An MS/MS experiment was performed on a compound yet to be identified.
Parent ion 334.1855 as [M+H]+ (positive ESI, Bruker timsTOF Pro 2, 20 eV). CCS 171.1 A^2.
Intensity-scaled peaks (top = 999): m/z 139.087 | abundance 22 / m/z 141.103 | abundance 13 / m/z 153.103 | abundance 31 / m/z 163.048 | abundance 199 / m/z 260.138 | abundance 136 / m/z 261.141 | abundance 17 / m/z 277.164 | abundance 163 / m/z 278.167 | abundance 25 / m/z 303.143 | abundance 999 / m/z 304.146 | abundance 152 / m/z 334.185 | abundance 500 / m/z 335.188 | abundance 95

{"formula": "C14H22F3N5O", "smiles": "Cn1nc(C(F)(F)F)cc1CN1CCCCC1CNC(=O)NC"}
